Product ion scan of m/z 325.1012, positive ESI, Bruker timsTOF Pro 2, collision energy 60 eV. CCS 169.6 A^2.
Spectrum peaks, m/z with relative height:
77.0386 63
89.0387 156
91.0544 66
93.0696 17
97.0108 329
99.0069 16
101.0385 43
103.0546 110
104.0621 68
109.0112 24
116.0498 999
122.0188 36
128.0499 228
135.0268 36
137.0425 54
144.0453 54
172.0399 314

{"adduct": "[M+H]+", "precursor_ion": "C18H17N2O2S+", "fragments": "172.0399 C10H6NO2+, 144.0453 C9H6NO+, 137.0425 C8H9S+, 135.0268 C8H7S+, 128.0499 C9H6N+, 116.0498 C8H6N+, 97.0108 C5H5S+, 77.0386 C6H5+", "diagnostic_ions": "77.0386 = phenyl", "formula": "C18H16N2O2S", "name": "3-[2-(thiophen-3-yl)pyrrolidine-1-carbonyl]-1,2-dihydroquinolin-2-one", "smiles": "O=C(c1cc2ccccc2[nH]c1=O)N1CCCC1c1ccsc1"}
